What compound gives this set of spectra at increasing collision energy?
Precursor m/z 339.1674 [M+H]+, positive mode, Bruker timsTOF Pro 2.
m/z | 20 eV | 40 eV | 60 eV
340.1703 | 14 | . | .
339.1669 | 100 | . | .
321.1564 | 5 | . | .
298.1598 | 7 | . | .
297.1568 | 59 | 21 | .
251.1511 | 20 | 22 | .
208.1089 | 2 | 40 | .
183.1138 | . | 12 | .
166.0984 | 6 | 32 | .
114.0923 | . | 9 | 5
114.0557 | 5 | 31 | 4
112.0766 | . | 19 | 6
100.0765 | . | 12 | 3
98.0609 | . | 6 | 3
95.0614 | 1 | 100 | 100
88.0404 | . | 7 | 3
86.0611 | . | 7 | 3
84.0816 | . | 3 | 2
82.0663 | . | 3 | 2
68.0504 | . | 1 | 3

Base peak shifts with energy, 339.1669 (C15H23N4O5+) first, then 95.0614 (C5H7N2+) at the top of the ramp.
FRAGMENTS: 297.1568 C13H21N4O4+; 251.1511 C12H19N4O2+; 208.1089 C10H14N3O2+; 183.1138 C9H15N2O2+; 166.0984 C8H12N3O+; 114.0557 C5H8NO2+; 112.0766 C6H10NO+; 100.0765 C5H10NO+
FORMULA: C15H22N4O5
SMILES: CC(=O)N(CC(=O)O)CC1CN(C(=O)C(C)n2cccn2)CCO1
